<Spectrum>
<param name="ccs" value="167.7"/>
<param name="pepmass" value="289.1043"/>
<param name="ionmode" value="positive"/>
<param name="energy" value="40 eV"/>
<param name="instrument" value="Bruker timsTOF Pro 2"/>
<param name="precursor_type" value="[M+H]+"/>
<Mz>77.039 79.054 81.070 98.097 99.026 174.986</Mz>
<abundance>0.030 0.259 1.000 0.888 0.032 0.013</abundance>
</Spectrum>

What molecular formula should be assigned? C12H20N2O2S2
Assigned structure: CCc1ccc(S(=O)(=O)NC2(CN)CCCC2)s1
